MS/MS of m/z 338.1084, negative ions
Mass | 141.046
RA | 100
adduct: [M-H]-
formula: C17H17N5OS
groups: thioether, benzene ring, indole, pyrazole
smiles: CCn1nccc1CCSc1nnc(-c2c[nH]c3ccccc23)o1
instrument: Bruker timsTOF Pro 2
collision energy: 40 eV
ccs: 180.1
